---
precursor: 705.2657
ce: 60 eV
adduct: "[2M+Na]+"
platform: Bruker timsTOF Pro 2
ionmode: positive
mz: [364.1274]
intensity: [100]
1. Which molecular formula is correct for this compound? C18H19N3O4
2. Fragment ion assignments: 364.1274 C18H19N3NaO4+
3. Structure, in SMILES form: Cc1occc1-c1cc(NC(=O)COc2ccccc2)n(CCO)n1
